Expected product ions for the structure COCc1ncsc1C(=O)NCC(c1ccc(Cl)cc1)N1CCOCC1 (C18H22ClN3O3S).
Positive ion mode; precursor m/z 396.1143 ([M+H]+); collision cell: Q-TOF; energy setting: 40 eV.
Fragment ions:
# > 30 %
125.016 / 156.012 / 165.012 / 277.021
# 5–30 %
126.001 / 247.994 / 234.015
# ≤ 5 %
88.076 / 138.002 / 207.002 / 137.017 / 242.051 / 250.008
CCS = 192.1
